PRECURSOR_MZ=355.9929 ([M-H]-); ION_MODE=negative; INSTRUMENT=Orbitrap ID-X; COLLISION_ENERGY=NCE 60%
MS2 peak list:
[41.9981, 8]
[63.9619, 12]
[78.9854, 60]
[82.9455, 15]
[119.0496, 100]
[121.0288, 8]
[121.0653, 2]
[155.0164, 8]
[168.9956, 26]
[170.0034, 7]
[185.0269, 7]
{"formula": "C12H14Cl2FNO4S", "smiles": "CS(=O)(=O)c1ccc(C(O)C(CF)NC(=O)C(Cl)Cl)cc1", "name": "Florfenicol"}
